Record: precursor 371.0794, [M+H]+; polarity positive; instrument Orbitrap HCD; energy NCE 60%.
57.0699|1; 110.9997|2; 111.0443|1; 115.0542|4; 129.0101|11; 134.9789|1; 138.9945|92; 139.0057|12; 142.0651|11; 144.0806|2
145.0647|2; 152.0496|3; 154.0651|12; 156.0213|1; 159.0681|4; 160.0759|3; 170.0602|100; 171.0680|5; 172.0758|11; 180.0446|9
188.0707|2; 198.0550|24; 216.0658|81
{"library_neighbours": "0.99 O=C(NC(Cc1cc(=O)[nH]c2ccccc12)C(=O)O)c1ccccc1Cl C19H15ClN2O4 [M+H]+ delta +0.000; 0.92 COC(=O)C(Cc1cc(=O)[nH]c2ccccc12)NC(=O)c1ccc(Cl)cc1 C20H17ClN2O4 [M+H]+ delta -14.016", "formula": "C19H15ClN2O4", "precursor_ion": "C19H16ClN2O4+", "class": "Benzene and substituted derivatives / Benzoic acids and derivatives", "groups": "carboxylic acid; amide; benzene ring; pyridine; aryl chloride", "smiles": "O=C(NC(Cc1cc(=O)[nH]c2ccccc12)C(=O)O)c1ccc(Cl)cc1", "name": "rebamipide"}
